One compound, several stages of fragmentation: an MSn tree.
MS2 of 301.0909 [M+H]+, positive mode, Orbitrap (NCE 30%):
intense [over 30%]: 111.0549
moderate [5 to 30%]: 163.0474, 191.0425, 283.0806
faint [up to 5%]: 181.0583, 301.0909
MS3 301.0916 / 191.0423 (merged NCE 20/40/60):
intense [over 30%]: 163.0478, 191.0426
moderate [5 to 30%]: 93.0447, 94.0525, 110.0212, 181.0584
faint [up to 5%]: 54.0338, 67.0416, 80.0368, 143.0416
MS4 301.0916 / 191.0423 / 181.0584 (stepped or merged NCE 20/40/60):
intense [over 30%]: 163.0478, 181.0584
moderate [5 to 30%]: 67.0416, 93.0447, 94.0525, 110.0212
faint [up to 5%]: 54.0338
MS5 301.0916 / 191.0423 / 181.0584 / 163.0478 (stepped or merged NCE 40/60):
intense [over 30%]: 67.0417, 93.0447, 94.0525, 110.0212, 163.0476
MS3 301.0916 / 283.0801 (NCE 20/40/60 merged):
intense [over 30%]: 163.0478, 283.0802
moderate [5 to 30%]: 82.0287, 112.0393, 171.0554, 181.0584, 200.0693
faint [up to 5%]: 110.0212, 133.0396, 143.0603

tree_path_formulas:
C12H12F3N4O2+, minus C5H6N2O gives C7H6F3N2O+
C12H12F3N4O2+, minus H2O gives C12H10F3N4O+
1. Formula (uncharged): C12H11F3N4O2
2. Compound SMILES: O=C(Cc1ccn(CC(F)(F)F)n1)Nc1ncccc1O
